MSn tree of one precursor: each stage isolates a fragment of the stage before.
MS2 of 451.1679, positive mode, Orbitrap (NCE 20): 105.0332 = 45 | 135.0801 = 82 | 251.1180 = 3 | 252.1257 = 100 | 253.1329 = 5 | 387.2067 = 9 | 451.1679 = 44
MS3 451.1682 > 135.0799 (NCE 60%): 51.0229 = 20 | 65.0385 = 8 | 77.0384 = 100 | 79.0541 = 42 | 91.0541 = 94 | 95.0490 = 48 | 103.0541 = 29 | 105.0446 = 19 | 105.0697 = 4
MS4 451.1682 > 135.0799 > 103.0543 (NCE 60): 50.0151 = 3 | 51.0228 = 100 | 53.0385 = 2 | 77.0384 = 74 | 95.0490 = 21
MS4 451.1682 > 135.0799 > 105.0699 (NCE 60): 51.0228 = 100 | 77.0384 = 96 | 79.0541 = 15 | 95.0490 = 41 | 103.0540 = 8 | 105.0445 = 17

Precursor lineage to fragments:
C25H27N2O4S+ -(C16H16N2O3S)-> C9H11O+ -(CH4O)-> C8H7+
C25H27N2O4S+ -(C16H16N2O3S)-> C9H11O+ -(CH2O)-> C8H9+
Adduct: [M+H]+
Formula: C25H26N2O4S
Smiles: S(=O)(=O)(CCc1ccc(OC)cc1)Nc1ccc2c(c1)N(C(=O)c1ccccc1)CCC2
